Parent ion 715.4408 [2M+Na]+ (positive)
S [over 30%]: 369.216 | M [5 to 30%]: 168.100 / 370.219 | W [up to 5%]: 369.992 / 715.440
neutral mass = 346.2256
formula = C20H30N2O3
precursor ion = C40H60N4NaO6+
rdbe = 7
smiles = CC1CCCc2ccccc2C1NC(=O)N(C)CC1(O)CCOCC1
name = 1-[(4-hydroxyoxan-4-yl)methyl]-1-methyl-3-{6-methyl-6,7,8,9-tetrahydro-5H-benzo[7]annulen-5-yl}urea
instrument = Bruker timsTOF Pro 2
collision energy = 20/40/60 eV combined
ccs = 256.9
